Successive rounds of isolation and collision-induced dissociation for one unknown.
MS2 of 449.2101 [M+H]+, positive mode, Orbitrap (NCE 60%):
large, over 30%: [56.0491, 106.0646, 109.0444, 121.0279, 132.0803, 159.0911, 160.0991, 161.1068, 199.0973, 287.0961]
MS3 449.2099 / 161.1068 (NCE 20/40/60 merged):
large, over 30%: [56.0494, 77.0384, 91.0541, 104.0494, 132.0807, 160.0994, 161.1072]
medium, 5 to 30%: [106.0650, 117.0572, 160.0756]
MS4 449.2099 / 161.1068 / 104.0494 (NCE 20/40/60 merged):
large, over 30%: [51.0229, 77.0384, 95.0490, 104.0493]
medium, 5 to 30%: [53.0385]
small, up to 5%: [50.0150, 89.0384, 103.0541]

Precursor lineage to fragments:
C24H29N6OS+, minus C14H16N4OS gives C10H13N2+, minus C3H7N gives C7H6N+
Q: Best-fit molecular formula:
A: C24H28N6OS
Q: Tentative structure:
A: O=C(Cn1ccnc1-c1ccnc(N2CCSCC2)c1)N1CCN(c2ccccc2)CC1
Q: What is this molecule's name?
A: 1-(4-PHENYLPIPERAZIN-1-YL)-2-{2-[2-(THIOMORPHOLIN-4-YL)PYRIDIN-4-YL]-1H-IMIDAZOL-1-YL}ETHAN-1-ONE
